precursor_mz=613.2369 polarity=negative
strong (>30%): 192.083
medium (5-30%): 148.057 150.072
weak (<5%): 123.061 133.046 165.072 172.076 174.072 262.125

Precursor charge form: [2M-H]-
Give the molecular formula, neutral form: C16H18FNO4
In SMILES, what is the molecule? O=C(O)c1cc2c(cc1F)CCN(C(=O)CC1(O)CCC1)C2
Instrument: Bruker timsTOF Pro 2
CE: 60 eV
CCS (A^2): 235.8
